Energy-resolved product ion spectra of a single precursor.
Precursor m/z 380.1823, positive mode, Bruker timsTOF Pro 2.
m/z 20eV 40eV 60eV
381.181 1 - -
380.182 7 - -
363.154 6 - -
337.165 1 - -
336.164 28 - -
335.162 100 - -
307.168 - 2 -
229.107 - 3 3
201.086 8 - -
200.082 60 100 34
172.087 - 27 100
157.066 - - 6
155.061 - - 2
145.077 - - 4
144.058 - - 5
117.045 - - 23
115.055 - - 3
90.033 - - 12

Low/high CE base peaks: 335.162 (C18H19N6O+) / 172.087 (C10H10N3+).
Which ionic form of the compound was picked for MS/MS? [M+H]+
Exercise: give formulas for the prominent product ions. 335.162 C18H19N6O+, 200.082 C11H10N3O+, 172.087 C10H10N3+, 117.045 C7H5N2+, 90.033 C6H4N+
Provide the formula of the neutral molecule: C19H21N7O2
Compound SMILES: c1cc(C(=O)N2CCc3c(cnn3C)C2C(N)=O)ccc1-c1n[nH]c(CC)n1
